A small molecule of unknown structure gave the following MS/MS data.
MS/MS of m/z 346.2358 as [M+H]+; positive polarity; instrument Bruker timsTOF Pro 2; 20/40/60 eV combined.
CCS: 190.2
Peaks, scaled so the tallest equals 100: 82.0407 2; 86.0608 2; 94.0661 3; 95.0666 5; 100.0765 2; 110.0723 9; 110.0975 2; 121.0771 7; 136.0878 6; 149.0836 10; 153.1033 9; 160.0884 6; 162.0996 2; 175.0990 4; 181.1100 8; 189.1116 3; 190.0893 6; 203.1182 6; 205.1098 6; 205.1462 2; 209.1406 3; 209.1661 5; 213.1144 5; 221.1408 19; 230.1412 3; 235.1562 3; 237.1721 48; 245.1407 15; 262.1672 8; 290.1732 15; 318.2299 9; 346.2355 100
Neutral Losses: C4H8 (butene) to 290.1732
Formula: C17H27N7O
Smiles: COC1CC(c2nc(C3CC3)n[nH]2)N(Cc2cn(C(C)(C)C)nn2)C1
